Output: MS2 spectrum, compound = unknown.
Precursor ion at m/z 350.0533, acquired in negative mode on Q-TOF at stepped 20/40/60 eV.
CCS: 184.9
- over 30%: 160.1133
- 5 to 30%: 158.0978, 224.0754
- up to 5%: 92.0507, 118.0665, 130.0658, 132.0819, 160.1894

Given [M-H]-, one obtains M = 350.0533 + 1.0073 = 351.0606 Da.
Even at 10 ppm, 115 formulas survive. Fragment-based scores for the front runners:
C15H15FN3O2PS -0.2 ppm, 99%
C15H17Cl2F2NO2 +0.4 ppm, 99%
C13H18FNO5S2 -1.3 ppm, 99%
C16H17NO4S2 +1.9 ppm, 99%
C18H16Cl2FNO +3.6 ppm, 99%
Tied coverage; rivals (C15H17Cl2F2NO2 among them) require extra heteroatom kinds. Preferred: C16H17NO4S2, +1.9 ppm, RDBE 9.
Annotated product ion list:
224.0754 C11H14NO2S-, loss of C5H2O2S
160.1133 C11H14N-, loss of C5H2O4S2
158.0978 C11H12N-, loss of C5H4O4S2
118.0665 C8H8N-, loss of C8H8O4S2
92.0507 C6H6N-, loss of C10H10O4S2
Pieces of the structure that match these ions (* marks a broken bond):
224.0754 *S(=O)(=O)N(CC1CCC1)c1ccccc1
160.1133 *N(CC1CCC1)c1ccccc1
158.0978 *N(CC1CCC1)c1ccccc1
92.0507 *N(*)c1ccccc1
Result: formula C16H17NO4S2, SMILES O=C(O)c1csc(S(=O)(=O)N(CC2CCC2)c2ccccc2)c1
